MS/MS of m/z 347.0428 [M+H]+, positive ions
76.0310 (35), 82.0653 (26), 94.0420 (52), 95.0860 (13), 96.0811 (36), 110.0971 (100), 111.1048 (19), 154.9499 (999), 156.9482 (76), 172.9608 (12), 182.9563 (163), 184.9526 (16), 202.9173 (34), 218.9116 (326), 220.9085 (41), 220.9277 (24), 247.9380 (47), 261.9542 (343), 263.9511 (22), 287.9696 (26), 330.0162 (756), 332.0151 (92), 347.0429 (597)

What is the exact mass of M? 346.0351. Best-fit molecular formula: C13H19BrN2O2S. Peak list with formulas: 330.0162 C13H17BrNO2S+, 261.9542 C8H9BrNO2S+, 154.9499 C6H4Br+. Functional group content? primary amine, sulfonamide, benzene ring, piperidine, aryl bromide. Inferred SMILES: CC(N)C1CCCN(S(=O)(=O)c2ccccc2Br)C1. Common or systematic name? 1-[1-(2-bromobenzenesulfonyl)piperidin-3-yl]ethan-1-amine. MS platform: Bruker timsTOF Pro 2. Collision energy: 20/40/60 eV combined. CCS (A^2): 165.3.
